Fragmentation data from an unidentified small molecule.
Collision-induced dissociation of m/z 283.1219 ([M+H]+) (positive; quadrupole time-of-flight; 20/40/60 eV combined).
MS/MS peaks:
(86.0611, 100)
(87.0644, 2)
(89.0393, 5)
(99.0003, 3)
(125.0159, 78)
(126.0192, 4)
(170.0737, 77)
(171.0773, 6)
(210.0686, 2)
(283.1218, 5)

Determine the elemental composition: C14H19ClN2O2. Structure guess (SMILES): CCN(Cc1ccccc1Cl)C(=O)C1COCCN1. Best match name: N-[(2-chlorophenyl)methyl]-N-ethylmorpholine-3-carboxamide.
